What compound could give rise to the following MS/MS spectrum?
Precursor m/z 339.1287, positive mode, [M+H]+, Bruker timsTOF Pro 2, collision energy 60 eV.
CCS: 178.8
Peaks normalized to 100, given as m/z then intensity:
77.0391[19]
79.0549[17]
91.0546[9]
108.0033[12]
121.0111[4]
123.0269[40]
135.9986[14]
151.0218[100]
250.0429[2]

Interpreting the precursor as [M+H]+ gives M = 339.1287 - 1.0073, i.e. 338.1214 Da.
Taking C18H18N4OS from the 69 candidates at 10 ppm (+3.8 ppm error, RDBE 12).
Working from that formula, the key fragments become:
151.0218 C8H7OS+, loss of C10H12N4
123.0269 C7H7S+, loss of C11H12N4O
108.0033 C6H4S+, loss of C12H15N4O
79.0549 C6H7+, loss of C12H12N4OS
77.0391 C6H5+, loss of C12H14N4OS; phenyl
Substructure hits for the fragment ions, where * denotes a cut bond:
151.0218 *C(=O)c1ccccc1SC
123.0269 *c1ccccc1SC
108.0033 *Sc1ccccc1*
We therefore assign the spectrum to c1cccc(SC)c1C(=O)Nc1ccccc1-c1nc(CC)n[nH]1, a compound of formula C18H18N4OS.
